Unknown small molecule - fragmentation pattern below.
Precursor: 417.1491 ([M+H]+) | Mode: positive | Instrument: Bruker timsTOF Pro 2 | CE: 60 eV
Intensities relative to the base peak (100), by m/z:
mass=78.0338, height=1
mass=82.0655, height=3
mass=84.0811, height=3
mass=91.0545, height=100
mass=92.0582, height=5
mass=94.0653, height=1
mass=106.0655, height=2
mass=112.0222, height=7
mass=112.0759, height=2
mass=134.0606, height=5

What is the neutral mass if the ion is [M+H]+? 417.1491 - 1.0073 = 416.1418 Da.
Within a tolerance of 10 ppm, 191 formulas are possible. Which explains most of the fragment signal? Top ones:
C22H20N6OS -0.3 ppm, 100%
C16H19F3N6O4 -0.4 ppm, 100%
C14H24N8O3S2 +1.3 ppm, 100%
C21H24N2O5S +3.0 ppm, 100%
Both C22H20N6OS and C21H24N2O5S rationalize the MS/MS pattern to the same extent, and the correct formula is C21H24N2O5S (+3.0 ppm, RDBE 11).
Can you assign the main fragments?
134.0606 C8H8NO+, loss of C13H17NO4S
112.0222 C5H6NS+, loss of C16H19NO5
91.0545 C7H7+, loss of C14H18N2O5S; benzyl/tropylium
84.0811 C5H10N+, loss of C16H15NO5S; tetrahydropyridinium (piperidine type)
82.0655 C5H8N+, loss of C16H17NO5S
Likely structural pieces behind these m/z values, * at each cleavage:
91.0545 *Cc1ccccc1
84.0811 *C1CCN(*)CC1
82.0655 *C1CCN(*)CC1
Solution: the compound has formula C21H24N2O5S and SMILES c1cc(NC(=O)C2CCN(S(=O)(=O)Cc3ccccc3)CC2)cc(C)c1C(=O)O.
